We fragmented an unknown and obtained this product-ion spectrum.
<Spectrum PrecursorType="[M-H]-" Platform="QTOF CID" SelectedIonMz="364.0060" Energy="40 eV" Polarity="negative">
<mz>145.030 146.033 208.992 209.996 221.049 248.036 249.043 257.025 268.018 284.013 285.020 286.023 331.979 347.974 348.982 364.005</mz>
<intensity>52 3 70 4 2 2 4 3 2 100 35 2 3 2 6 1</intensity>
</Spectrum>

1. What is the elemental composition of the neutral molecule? C16H12ClNO5S
2. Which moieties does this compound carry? methoxy; aniline nitrogen; sulfonamide; benzene ring; aryl chloride
3. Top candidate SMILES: COc1ccc(Cl)cc1NS(=O)(=O)c1ccc2oc(=O)ccc2c1
